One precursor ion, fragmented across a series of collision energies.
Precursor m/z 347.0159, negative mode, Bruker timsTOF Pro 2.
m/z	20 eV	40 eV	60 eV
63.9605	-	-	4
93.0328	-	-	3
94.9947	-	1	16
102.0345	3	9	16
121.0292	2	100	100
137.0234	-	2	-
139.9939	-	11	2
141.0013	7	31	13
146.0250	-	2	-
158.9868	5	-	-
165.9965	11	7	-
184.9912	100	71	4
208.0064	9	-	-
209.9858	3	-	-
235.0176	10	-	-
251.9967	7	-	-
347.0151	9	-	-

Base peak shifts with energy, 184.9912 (C7H5O4S-) first, then 121.0292 (C7H5O2-) at the top of the ramp.
Q: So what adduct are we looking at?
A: [M-H]-
Q: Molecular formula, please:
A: C12H10F2N2O6S
Q: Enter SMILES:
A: Cc1onc(OC(F)F)c1NS(=O)(=O)c1cccc(C(=O)O)c1
